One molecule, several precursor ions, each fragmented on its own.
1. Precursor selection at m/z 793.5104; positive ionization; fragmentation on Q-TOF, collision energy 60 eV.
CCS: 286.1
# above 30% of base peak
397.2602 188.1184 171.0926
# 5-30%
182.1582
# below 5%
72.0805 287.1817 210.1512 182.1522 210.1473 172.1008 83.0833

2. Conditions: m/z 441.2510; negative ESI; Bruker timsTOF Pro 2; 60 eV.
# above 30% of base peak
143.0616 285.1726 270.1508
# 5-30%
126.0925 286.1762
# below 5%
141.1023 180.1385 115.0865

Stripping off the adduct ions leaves 396.2516 from 793.5104 as [2M+H]+; 396.2528 from 441.2510 as [M+HCOO]-.
formula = C23H32N4O2
fragments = from the [M+HCOO]- precursor, 285.1726 C16H21N4O-, 270.1508 C17H20NO2-, 143.0616 C9H7N2-, 141.1023 C7H13N2O-, 126.0925 C7H12NO-
smiles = c1cn(-c2ccc(C(C)NC(=O)C(NC(=O)C3CCCCC3)C(C)C)cc2)cn1
name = 2-(cyclohexylformamido)-N-{1-[4-(1H-imidazol-1-yl)phenyl]ethyl}-3-methylbutanamide
